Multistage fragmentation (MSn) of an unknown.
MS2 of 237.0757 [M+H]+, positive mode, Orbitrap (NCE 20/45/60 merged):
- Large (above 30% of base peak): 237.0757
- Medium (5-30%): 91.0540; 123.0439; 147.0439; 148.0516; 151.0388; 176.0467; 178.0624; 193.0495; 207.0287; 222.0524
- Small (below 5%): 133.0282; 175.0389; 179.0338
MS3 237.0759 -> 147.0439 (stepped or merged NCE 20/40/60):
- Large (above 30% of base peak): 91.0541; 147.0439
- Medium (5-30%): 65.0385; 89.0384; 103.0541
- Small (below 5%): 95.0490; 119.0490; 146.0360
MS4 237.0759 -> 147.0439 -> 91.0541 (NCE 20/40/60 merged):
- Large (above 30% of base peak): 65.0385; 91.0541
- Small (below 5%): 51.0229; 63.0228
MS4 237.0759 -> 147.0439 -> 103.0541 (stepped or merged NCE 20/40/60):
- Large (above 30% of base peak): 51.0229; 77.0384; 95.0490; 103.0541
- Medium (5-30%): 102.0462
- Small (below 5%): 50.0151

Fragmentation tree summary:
C12H13O5+ -(C3H6O3)-> C9H7O2+ -(C2O2)-> C7H7+
C12H13O5+ -(C3H6O3)-> C9H7O2+ -(CO2)-> C8H7+
- Formula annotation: C12H12O5
- Chemical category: Phenylpropanoids and polyketides > Coumarins and derivatives
- Anyone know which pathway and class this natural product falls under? Shikimates and Phenylpropanoids > Coumarins
- Suggested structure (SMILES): COc1cc2ccc(=O)oc2c(OC)c1OC
- Which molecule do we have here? Dimethylfraxetin
